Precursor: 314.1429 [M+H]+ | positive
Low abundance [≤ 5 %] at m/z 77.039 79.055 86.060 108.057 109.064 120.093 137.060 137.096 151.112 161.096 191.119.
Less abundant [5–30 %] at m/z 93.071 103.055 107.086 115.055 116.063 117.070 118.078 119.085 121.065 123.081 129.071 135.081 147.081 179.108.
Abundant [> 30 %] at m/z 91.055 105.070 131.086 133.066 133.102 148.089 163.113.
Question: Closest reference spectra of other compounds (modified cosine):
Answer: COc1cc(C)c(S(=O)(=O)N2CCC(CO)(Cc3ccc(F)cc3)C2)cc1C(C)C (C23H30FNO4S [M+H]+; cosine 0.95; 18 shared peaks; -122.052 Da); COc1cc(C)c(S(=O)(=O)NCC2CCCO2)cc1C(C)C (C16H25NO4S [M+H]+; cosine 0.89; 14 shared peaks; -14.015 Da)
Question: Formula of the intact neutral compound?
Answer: C15H23NO4S
Question: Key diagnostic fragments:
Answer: 91.055 = benzyl/tropylium
Question: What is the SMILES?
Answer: COc1cc(C)c(S(=O)(=O)N2CCOCC2)cc1C(C)C
Question: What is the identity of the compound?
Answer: 4-[4-methoxy-2-methyl-5-(propan-2-yl)benzenesulfonyl]morpholine
Question: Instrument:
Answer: Bruker timsTOF Pro 2
Question: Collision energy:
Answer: 40 eV
Question: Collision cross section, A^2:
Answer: 171.5
